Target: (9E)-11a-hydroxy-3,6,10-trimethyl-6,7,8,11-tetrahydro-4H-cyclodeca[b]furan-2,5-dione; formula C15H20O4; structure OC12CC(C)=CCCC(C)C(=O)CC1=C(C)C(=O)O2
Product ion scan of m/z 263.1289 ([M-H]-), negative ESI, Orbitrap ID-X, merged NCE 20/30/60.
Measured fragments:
# ProductMz,abundance,label
263.128,100,C15H19O4-
191.144,64,C13H19O-
219.138,52,C14H19O2-
201.128,25,C14H17O-
137.097,19,
125.024,19,
245.117,16,C15H17O3-
55.019,9,
109.066,5,
135.081,4,
99.045,3,
